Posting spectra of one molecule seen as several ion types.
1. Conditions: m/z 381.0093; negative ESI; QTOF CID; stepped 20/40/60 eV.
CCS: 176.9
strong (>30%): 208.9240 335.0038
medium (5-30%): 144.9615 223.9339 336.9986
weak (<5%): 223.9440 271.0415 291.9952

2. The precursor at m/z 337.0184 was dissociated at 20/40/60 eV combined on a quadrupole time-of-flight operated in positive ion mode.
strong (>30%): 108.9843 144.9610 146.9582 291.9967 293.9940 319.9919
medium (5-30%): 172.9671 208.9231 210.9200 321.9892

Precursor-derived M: 336.0111 from 381.0093 as [M+HCOO]-, 336.0111 from 337.0184 as [M+H]+.
Q: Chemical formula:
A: C12H14Cl2N2O3S
Q: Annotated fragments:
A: from the [M+HCOO]- precursor, 335.0038 C12H13Cl2N2O3S-; 291.9952 C11H12Cl2NO2S-; 223.9339 C6H4Cl2NO2S-; 208.9240 C6H3Cl2O2S-; 144.9615 C6H3Cl2-
Q: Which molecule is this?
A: (3S,4S)-1-(3,4-dichlorobenzenesulfonyl)-4-methylpyrrolidine-3-carboxamide
Q: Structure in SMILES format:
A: CC1CN(S(=O)(=O)c2ccc(Cl)c(Cl)c2)CC1C(N)=O
